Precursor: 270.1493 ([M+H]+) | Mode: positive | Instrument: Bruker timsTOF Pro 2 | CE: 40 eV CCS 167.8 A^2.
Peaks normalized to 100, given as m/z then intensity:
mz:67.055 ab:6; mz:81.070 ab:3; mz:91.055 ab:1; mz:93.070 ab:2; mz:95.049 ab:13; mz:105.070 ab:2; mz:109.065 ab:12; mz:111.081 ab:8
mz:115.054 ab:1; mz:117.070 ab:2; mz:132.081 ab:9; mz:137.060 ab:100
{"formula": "C17H19NO2", "smiles": "c1(C)c(C)oc(C)c1C(=O)Nc1ccc2c(c1)CCC2"}
